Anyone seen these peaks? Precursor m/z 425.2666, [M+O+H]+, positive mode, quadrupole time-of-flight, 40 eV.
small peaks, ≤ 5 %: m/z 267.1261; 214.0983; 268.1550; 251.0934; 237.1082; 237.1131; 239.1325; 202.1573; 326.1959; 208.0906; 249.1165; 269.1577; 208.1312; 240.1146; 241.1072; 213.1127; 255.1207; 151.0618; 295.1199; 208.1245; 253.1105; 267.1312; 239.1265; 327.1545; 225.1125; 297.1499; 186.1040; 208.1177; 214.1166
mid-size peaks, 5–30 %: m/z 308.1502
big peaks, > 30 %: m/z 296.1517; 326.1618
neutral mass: 408.2638
formula: C23H32N6O
rdbe: 11
smiles: CC1CCN(C(CNc2cc(N3CCN(C)C(=O)C3)ncn2)c2ccccc2)CC1
